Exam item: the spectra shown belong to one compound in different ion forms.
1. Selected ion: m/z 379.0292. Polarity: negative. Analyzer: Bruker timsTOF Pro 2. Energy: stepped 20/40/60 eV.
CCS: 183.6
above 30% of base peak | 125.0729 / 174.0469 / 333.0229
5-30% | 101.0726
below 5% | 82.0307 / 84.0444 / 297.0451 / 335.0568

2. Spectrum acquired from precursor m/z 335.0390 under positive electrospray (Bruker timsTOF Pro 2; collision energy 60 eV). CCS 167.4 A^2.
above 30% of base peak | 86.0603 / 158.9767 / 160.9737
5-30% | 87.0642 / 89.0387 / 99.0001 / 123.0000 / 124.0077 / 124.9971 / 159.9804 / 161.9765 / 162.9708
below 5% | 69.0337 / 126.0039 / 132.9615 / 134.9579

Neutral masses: 334.0310 from 379.0292 as [M+HCOO]-, 334.0317 from 335.0390 as [M+H]+.
1. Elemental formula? C13H16Cl2N2O2S
2. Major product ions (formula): from the [M+HCOO]- precursor, 333.0229 C13H15Cl2N2O2S-; 174.0469 C6H10N2O2S-; 125.0729 C6H9N2O-; 101.0726 C4H9N2O-; 82.0307 C4H4NO-
3. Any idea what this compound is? 4-(2-{[(2,4-dichlorophenyl)methyl]sulfanyl}acetamido)butanamide
4. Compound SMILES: NC(=O)CCCNC(=O)CSCc1ccc(Cl)cc1Cl
